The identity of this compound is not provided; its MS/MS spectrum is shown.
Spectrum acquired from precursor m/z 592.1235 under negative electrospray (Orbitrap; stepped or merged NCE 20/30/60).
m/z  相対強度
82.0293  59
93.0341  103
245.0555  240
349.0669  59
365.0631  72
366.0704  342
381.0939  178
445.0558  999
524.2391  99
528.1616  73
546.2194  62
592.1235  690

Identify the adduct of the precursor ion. [M-H]-. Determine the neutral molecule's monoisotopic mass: 593.1331. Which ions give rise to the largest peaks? 445.0558 C25H17O4S2-; 381.0939 C25H17O2S-; 366.0704 C24H14O2S-. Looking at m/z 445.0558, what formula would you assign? C25H17O4S2-. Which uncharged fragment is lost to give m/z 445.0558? C9H9NO. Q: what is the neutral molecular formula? C34H27NO5S2. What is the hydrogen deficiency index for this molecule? 22. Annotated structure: COc1ccc(C(=O)c2ccccc2-c2ccc3c(c2)S(=O)(=O)Cc2cc(C(=O)NCc4ccc(C)cc4)sc2-3)cc1.
